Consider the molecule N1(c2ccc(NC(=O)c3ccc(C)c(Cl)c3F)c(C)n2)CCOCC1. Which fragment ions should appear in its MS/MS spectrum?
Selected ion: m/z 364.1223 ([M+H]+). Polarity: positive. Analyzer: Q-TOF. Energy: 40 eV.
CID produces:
364.1229 ... 68, 320.0963 ... 100, 171.0015 ... 40, 151.0872 ... 21, 149.0953 ... 33, 148.0875 ... 17, 133.0763 ... 16
Collision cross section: 191.1
